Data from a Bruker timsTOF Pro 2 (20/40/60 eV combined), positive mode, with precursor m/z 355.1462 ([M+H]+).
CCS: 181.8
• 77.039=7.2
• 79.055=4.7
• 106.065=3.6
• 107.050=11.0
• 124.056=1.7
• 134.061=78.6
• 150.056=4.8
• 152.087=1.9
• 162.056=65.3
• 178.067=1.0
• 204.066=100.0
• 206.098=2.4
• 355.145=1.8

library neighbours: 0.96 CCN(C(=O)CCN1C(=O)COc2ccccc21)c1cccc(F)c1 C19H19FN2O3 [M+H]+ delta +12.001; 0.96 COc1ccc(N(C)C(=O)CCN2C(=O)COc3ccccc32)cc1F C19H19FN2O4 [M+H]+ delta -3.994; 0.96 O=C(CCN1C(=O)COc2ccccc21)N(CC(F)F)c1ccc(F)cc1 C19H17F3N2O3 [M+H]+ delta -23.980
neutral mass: 354.1380
candidate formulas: C14H25Cl2FN4O (-0.1 ppm), C14H27ClN2O4S (+2.6 ppm), C20H19FN2O3 (+2.7 ppm), C14H21F3N2O5 (-3.8 ppm), C10H23FN8OS2 (-8.8 ppm); 76 CHNOPSFCl formulas within 10 ppm
formula: C20H19FN2O3
smiles: O=C(CCN1C(=O)COc2ccccc21)N1CCCc2ccc(F)cc21
